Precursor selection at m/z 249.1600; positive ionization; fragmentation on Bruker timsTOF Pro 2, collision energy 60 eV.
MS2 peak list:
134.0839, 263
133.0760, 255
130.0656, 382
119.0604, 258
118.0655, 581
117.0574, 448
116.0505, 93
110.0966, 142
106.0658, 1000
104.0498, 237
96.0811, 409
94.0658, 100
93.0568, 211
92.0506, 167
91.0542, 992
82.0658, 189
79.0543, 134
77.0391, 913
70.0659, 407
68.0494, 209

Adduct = [M+H]+
Precursor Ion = C14H21N2O2+
Fragments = 130.0656 C9H8N+, 118.0655 C8H8N+, 117.0574 C8H7N+, 106.0658 C7H8N+, 96.0811 C6H10N+, 91.0542 C7H7+, 77.0391 C6H5+, 70.0659 C4H8N+
Diagnostic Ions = 77.0391 = phenyl; 70.0659 = pyrrolinium (proline/pyrrolidine immonium)
Formula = C14H20N2O2
Rdbe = 6
Groups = carboxylic acid, tertiary amine, aniline nitrogen, benzene ring, pyrrolidine
Smiles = CCC(C(=O)O)N1CCC(Nc2ccccc2)C1
